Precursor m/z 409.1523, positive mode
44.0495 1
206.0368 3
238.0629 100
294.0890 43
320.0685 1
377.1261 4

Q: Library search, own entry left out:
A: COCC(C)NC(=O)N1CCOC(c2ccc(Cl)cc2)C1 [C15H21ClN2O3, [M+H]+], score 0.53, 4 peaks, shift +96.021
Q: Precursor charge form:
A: [M+H]+
Q: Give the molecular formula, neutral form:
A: C20H25ClN2O5
Q: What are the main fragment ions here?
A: 377.1261 C19H22ClN2O4+, 294.0890 C15H17ClNO3+, 238.0629 C12H13ClNO2+
Q: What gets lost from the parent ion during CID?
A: CH4O (methanol) to 377.1261
Q: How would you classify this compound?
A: Hydropyridines
Q: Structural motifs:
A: ester; methoxy; primary amine; benzene ring; aryl chloride
Q: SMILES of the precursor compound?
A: CCOC(=O)C1=C(COCCN)NC(C)=C(C(=O)OC)C1c1ccccc1Cl
Q: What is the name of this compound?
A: Levamlodipine
Q: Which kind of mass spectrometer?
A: Orbitrap ID-X
Q: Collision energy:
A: NCE 15%
